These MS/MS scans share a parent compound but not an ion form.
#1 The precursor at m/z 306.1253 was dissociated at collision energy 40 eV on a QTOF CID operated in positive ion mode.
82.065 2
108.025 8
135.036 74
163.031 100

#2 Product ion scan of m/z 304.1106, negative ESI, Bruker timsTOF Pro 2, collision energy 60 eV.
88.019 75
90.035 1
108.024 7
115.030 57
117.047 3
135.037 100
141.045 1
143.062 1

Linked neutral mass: 305.1180 from 306.1253 as [M+H]+, 305.1179 from 304.1106 as [M-H]-
Formula: C15H16FN3O3
Fragments: from the [M+H]+ precursor, 163.031 C8H4FN2O+, 135.036 C7H4FN2+
Smiles: O=C(O)CC1CCN(C(=O)c2ncc3c(F)cccn23)CC1
